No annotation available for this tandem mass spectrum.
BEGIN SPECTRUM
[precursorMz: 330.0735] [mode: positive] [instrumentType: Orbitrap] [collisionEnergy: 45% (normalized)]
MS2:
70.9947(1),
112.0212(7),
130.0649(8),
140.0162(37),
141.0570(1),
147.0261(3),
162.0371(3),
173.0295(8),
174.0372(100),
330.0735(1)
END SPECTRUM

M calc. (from [M+H]+): 330.0735 - 1.0073 = 329.0662 Da
The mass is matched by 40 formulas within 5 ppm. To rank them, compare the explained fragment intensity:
C8H17ClFN7S2 +0.9 ppm, 100%
C16H15N3OS2 +1.7 ppm, 100%
C13H16FN3O2S2 -1.7 ppm, 100%
C14H20NO2PS2 -3.3 ppm, 100%
Rather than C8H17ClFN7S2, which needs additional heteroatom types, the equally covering C16H15N3OS2 is selected (+1.7 ppm, RDBE 11).
Going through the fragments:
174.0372 C10H8NS+, loss of C6H8N2OS
173.0295 C10H7NS+, loss of C6H9N2OS
140.0162 C6H6NOS+, loss of C10H10N2S
112.0212 C5H6NS+, loss of C11H10N2OS
Substructures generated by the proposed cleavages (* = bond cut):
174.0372 *Cc1cccnc1-c1cccs1
173.0295 *Cc1cccnc1-c1cccs1
140.0162 *C(=O)c1sc(C)nc1C
112.0212 *c1sc(C)nc1C
Spectrum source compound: N(Cc1cccnc1-c1cccs1)C(=O)c1sc(C)nc1C, C16H15N3OS2.
